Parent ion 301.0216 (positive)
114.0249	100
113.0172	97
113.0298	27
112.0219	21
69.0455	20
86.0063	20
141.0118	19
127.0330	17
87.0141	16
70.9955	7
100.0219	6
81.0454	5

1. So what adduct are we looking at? [M+H]+
2. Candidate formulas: C10H9N2O7P (-1.4 ppm), C12H10ClFN2O2S (+2.6 ppm), C8F4N8O (+4.0 ppm), C9H10F2O7S (+9.3 ppm); 76 CHNOPSFCl formulas within 10 ppm
3. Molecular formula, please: C12H10ClFN2O2S
4. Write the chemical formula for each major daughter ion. 141.0118 C5H5N2OS+, 127.0330 C5H7N2S+, 114.0249 C4H6N2S+, 113.0172 C4H5N2S+, 86.0063 C3H4NS+
5. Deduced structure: Cc1ncsc1NC(=O)COc1ccc(F)c(Cl)c1
6. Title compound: 2-(3-chloro-4-fluorophenoxy)-N-(4-methyl-1,3-thiazol-5-yl)acetamide
7. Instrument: Bruker timsTOF Pro 2
8. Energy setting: 60 eV
9. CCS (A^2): 170.1
